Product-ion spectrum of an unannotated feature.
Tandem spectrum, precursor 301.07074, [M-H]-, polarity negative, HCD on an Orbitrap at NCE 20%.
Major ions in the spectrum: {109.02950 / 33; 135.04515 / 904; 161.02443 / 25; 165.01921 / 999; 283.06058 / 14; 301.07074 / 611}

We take [M-H]-, so the intact neutral weighs 301.07074 + 1.0073 = 302.0780 Da.
Mass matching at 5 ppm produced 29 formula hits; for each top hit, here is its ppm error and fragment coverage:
C10H15N4O5P 0.0 ppm, 100%
C11H15ClN4O4 -0.6 ppm, 100%
C16H14O6 -3.4 ppm, 100%
Parsimony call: C16H14O6 (-3.4 ppm, RDBE 10) beats C10H15N4O5P, which covers the fragments equally but needs more heteroatom kinds.
Explained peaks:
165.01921 C8H5O4-, loss of C8H8O2
135.04515 C8H7O2-, loss of C8H6O4
109.02950 C6H5O2-, loss of C10H8O4
Fragment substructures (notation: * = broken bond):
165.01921 *Oc1cc(OC)cc(O)c1C(*)=O
135.04515 *CC(*)c1cc(O)cc(O)c1
109.02950 *c1cc(O)cc(O)c1
Record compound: Blumeatin [C16H14O6] c1c(O)cc(C2CC(=O)c3c(O)cc(OC)cc3O2)cc1O
Biosynthetic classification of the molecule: Shikimates and Phenylpropanoids; Flavonoids; Flavanones
